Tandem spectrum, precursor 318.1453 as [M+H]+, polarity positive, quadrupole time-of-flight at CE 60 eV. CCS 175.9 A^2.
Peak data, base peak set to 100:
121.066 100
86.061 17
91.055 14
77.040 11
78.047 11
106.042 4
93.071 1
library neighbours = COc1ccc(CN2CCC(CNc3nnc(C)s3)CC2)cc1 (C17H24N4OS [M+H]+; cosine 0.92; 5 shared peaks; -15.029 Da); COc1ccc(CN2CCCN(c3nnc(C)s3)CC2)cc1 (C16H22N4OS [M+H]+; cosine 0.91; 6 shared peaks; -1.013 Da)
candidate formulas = C16H19N3O4 (+1.5 ppm), C8H24ClN7O2S (-6.5 ppm), C11H25FNO6P (-7.3 ppm), C15H22F2NO2P (+7.6 ppm), C12H15N9O2 (+9.9 ppm); 42 CHNOPSFCl formulas within 10 ppm
formula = C16H19N3O4
diagnostic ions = 121.066 = methoxybenzyl; 91.055 = benzyl/tropylium; 77.040 = phenyl
smiles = COc1ccc(CC(=O)N2CCOCC2c2nc(C)no2)cc1
